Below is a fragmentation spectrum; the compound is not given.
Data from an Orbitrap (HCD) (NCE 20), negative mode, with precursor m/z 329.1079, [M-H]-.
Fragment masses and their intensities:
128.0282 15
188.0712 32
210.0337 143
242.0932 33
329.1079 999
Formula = C16H18N4O2S
Groups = amide, lactam, benzene ring
Smiles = CCc1nnc(NC(=O)C2CC(=O)N(c3cccc(C)c3)C2)s1
